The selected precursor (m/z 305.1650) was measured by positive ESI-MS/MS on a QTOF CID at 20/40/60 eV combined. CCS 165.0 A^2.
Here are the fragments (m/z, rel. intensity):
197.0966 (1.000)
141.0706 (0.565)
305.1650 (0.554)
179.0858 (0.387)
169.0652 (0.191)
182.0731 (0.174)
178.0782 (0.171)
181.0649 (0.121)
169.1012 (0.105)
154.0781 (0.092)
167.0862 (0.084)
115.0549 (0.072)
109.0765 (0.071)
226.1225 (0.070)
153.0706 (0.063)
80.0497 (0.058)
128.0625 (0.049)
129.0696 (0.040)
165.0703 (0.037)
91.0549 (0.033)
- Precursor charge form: [M+H]+
- Which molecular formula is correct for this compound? C20H20N2O
- 2D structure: c1ccc2c3c(ccc2c1)C(NCc1ccncc1)CCCO3
